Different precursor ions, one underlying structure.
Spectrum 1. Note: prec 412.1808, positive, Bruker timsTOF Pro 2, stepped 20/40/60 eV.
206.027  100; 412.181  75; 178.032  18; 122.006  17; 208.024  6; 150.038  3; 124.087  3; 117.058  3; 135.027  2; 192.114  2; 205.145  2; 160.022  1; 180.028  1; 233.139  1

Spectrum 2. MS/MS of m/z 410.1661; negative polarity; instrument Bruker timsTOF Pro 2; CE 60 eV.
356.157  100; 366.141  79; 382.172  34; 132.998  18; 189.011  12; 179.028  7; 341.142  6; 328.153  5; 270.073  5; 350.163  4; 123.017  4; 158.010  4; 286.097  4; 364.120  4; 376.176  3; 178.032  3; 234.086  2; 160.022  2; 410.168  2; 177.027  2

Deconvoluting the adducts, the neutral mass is 411.1735 from 412.1808 as [M+H]+, 411.1734 from 410.1661 as [M-H]-.
1. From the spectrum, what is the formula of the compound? C21H25N5O2S
2. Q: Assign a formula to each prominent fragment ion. from the [M+H]+ precursor, 206.027 C10H8NO2S+, 178.032 C9H8NOS+, 150.038 C8H8NS+, 124.087 C6H10N3+, 122.006 C6H4NS+
3. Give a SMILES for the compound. CC1Sc2ccc(C(=O)N3CCC(c4nnc5n4CCCC5)CC3)cc2NC1=O
